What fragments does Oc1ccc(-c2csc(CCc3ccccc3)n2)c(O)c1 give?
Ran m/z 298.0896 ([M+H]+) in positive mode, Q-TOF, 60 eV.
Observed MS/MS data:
data <- data.frame(productMz = c(134.037, 137.030, 123.045, 207.035, 136.022, 167.017, 139.022, 121.011, 146.061, 137.006, 91.055, 120.045, 97.011, 174.056, 149.048, 147.044, 149.006, 80.051, 136.040, 166.008),
  abundance = c(100, 51, 50, 47, 40, 35, 29, 23, 23, 19, 18, 18, 17, 15, 14, 13, 12, 12, 11, 10))
CCS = 163.7
